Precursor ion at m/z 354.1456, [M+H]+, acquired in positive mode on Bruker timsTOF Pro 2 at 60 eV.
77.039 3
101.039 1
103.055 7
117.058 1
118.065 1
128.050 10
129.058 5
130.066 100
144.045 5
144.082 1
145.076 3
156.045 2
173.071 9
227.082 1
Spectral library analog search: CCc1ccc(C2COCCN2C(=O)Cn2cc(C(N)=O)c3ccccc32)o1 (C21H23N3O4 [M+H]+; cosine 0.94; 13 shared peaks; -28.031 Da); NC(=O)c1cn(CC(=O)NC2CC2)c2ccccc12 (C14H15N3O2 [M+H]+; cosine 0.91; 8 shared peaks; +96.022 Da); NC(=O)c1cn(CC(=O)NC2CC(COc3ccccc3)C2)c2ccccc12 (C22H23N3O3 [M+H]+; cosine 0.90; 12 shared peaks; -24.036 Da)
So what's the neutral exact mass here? 353.1376
Possible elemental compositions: C19H19N3O4 (+2.2 ppm), C16H26ClF2NOS (-2.4 ppm), C14H19F4N3O3 (+5.9 ppm), C11H24Cl2F3N5 (+6.3 ppm), C12H24N3O7P (+8.9 ppm); 64 CHNOPSFCl formulas within 10 ppm
Write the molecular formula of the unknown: C19H19N3O4
Write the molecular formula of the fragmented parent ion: C19H20N3O4+
Which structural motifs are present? amide; benzene ring; indole; morpholine; furan
Translate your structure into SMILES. NC(=O)c1cn(CC(=O)N2CCOCC2c2ccco2)c2ccccc12
